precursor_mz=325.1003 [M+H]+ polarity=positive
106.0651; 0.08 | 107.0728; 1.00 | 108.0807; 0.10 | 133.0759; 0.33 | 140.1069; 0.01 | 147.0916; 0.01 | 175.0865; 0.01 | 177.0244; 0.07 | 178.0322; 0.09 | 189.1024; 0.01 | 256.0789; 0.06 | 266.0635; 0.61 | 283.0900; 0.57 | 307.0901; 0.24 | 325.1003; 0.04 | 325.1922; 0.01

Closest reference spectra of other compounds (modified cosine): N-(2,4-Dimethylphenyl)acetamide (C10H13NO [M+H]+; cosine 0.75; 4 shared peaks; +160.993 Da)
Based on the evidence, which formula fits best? C18H16N2O2S
Top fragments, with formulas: 307.0901 C18H15N2OS+; 283.0900 C16H15N2OS+; 266.0635 C16H12NOS+; 178.0322 C9H8NOS+; 133.0759 C8H9N2+; 108.0807 C7H10N+; 107.0728 C7H9N+; 106.0651 C7H8N+
RDBE: 12
Proposed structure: CC(=O)Oc1c(C=NN(C)c2ccccc2)sc2ccccc12
MS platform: Orbitrap ID-X
Which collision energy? 15% (normalized)
